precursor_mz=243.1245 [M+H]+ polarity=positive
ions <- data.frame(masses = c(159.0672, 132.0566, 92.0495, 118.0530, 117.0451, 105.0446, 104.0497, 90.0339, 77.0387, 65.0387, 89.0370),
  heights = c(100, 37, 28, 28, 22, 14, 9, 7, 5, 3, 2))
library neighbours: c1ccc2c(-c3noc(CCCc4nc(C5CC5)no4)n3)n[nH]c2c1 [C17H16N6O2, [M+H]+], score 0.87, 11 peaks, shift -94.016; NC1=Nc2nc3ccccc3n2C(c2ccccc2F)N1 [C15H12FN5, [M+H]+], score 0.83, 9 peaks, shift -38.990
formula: C13H14N4O
precursor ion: C13H15N4O+
diagnostic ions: 77.0387 = phenyl
smiles: CCC(C)c1nc(-c2n[nH]c3ccccc23)no1
name: 3-{5-[(2S)-butan-2-yl]-1,2,4-oxadiazol-3-yl}-1H-indazole
instrument: Bruker timsTOF Pro 2
collision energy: 40 eV
ccs: 155.2
